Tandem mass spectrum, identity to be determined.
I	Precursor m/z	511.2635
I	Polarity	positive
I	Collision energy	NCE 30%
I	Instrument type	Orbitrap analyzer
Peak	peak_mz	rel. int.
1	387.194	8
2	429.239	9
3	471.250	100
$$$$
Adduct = [M+H]+
Formula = C27H32F2N6O2
Groups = amide, aniline nitrogen, benzene ring, pyrazole
Smiles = CC(=O)N1CCc2c(c(N3CCCc4cc(-c5cnn(C)c5)c(C(F)F)cc43)nn2C2CCOCC2)C1
